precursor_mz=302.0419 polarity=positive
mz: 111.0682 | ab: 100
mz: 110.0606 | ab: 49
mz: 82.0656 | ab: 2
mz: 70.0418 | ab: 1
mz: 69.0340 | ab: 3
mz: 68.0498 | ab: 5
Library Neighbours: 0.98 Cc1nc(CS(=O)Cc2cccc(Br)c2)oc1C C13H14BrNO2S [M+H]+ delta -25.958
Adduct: [M+H]+
Formula: C13H13ClFNO2S
Smiles: Cc1nc(CS(=O)Cc2c(F)cccc2Cl)oc1C
Name: 2-{[(2-chloro-6-fluorophenyl)methanesulfinyl]methyl}-4,5-dimethyl-1,3-oxazole
Instrument: Bruker timsTOF Pro 2
Collision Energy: 40 eV
Ccs: 157.9
